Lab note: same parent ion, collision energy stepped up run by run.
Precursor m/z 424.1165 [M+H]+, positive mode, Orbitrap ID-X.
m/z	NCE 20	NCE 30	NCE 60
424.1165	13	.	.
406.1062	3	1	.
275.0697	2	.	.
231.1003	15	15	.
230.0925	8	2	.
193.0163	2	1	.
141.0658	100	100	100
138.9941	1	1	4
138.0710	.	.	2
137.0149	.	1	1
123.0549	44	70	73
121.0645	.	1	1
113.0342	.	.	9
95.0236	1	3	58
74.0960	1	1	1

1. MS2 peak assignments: 123.0549 C6H7N2O+; 95.0236 C4H3N2O+
2. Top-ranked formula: C21H18ClN5O3
3. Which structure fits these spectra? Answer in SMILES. CCn1ccc(C(=O)Nc2ccc(OCc3nnc(-c4ccc(Cl)cc4)o3)cc2)n1
4. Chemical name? N-(4-{[5-(4-CHLOROPHENYL)-1,3,4-OXADIAZOL-2-YL]METHOXY}PHENYL)-1-ETHYL-1H-PYRAZOLE-3-CARBOXAMIDE
